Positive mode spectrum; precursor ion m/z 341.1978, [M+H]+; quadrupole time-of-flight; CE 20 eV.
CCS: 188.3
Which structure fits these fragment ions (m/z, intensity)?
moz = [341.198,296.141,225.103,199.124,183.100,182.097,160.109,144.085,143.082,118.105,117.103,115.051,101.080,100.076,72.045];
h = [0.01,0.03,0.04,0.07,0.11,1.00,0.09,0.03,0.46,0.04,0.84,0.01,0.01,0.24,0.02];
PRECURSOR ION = C19H25N4O2+
FORMULA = C19H24N4O2
SMILES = CC(NC(=O)NCCC(=O)N(C)C)c1ccc(-c2cccnc2)cc1
